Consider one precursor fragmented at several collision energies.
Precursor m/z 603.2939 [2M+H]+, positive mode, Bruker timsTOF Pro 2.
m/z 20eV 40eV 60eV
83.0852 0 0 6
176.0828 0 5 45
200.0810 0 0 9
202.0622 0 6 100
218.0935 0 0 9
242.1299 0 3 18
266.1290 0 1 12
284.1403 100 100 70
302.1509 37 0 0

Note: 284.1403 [C16H18N3O2+] is the top peak at low CE, replaced by 202.0622 [C10H8N3O2+] once the energy is high.
FRAGMENTS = 302.1509 C16H20N3O3+, 284.1403 C16H18N3O2+, 266.1290 C16H16N3O+, 242.1299 C14H16N3O+, 202.0622 C10H8N3O2+, 176.0828 C9H10N3O+
FORMULA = C16H19N3O3
SMILES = O=C(CC1(O)CCCC1)Nc1cccc(-n2cc[nH]c2=O)c1
